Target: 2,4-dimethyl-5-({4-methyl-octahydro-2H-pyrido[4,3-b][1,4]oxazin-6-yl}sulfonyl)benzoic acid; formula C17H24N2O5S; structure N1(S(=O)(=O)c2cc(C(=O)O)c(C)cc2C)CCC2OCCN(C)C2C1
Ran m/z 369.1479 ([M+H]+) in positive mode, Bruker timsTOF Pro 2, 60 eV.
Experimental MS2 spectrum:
88.0757,16;
98.0601,100;
112.0760,64;
113.0837,65;
114.0914,40;
126.0917,29;
131.0490,18;
149.0599,16
CCS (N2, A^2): 187.2
